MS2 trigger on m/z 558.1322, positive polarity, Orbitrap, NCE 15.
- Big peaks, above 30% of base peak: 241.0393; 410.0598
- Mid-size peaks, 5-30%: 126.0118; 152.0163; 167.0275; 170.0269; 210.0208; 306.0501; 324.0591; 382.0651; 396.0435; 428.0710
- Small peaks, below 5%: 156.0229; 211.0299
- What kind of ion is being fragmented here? [M+H]+
- Elemental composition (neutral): C21H27N5O9S2
- Output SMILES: COCC1=C(C(=O)OC(C)OC(=O)OC(C)C)N2C(=O)C(NC(=O)C(=NOC)c3csc(N)n3)C2SC1
- Chemical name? cefpodoxime proxetil
